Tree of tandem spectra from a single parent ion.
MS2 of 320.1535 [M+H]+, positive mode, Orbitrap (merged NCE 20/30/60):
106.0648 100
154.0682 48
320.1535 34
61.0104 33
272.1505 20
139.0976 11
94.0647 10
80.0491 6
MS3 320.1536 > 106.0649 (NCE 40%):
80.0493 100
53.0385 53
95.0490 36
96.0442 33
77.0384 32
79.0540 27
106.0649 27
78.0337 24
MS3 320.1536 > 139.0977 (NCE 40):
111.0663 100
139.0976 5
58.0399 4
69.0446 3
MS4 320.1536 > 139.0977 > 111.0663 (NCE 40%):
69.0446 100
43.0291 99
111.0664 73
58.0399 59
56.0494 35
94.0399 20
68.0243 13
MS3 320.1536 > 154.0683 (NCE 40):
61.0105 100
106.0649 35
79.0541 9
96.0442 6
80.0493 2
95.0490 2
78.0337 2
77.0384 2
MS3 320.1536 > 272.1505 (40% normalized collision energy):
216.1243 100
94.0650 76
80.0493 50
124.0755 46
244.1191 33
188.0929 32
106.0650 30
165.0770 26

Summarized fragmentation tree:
C15H22N5OS+ -(C8H14N4OS)-> C7H8N+
C15H22N5OS+ -(C9H11NOS)-> C6H11N4+ -(C2H4)-> C4H7N4+
C15H22N5OS+ -(C7H10N4O)-> C8H12NS+
C15H22N5OS+ -(CH4S)-> C14H18N5O+
formula: C15H21N5OS
smiles: CSCCC(C(=O)Nc1n[nH]c(C2CCC2)n1)n1cccc1
